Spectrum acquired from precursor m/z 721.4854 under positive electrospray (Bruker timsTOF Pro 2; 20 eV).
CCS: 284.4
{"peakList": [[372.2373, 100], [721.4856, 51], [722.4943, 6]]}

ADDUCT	[2M+Na]+
NEUTRAL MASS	349.2478
FORMULA	C18H31N5O2
FRAGMENTS	372.2373 C18H31N5NaO2+
